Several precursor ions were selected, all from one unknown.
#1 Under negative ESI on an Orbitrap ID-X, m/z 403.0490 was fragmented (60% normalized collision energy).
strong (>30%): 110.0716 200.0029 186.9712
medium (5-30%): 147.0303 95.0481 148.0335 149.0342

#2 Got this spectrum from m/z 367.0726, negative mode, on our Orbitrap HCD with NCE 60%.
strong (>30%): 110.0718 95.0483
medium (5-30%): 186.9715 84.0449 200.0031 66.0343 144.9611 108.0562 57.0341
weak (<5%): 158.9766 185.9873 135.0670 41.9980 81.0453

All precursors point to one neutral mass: 368.0796 from 403.0490 as [M+Cl]-; 368.0799 from 367.0726 as [M-H]-.
formula	C16H18Cl2N4O2
fragments	from the [M-H]- precursor, 200.0031 C9H8Cl2N-; 186.9715 C8H5Cl2O-; 110.0718 C5H8N3-; 95.0483 C4H5N3-; 84.0449 C4H6NO-
smiles	Cc1cc(NC(=O)N2CCOC(c3ccc(Cl)c(Cl)c3)C2)n(C)n1
